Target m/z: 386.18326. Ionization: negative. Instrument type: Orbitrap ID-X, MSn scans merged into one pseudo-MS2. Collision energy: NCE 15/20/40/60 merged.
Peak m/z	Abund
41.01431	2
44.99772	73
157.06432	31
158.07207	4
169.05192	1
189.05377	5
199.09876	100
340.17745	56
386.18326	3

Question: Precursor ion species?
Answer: [M+HCOO]-
Question: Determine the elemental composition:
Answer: C18H23N5O2
Question: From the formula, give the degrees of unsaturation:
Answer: 10
Question: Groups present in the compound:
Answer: alcohol, urea, benzene ring
Question: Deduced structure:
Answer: O=C(NC1CCC(O)CC1)N1CCn2c(nnc2-c2ccccc2)C1
Question: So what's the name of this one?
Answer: 3-phenyl-N-[(1r,4r)-4-hydroxycyclohexyl]-5H,6H,7H,8H-[1,2,4]triazolo[4,3-a]pyrazine-7-carboxamide
